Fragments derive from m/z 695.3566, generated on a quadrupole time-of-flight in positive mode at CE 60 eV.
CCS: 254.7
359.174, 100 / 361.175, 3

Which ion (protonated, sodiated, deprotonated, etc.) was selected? [2M+Na]+. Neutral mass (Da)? 336.1849. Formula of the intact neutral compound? C18H25FN2O3. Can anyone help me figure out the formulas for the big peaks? 359.174 C18H25FN2NaO3+. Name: N-{[1-(4-fluorophenyl)cyclopentyl]methyl}-2-(hydroxymethyl)morpholine-4-carboxamide. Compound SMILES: c1(C2(CNC(=O)N3CCOC(CO)C3)CCCC2)ccc(F)cc1.
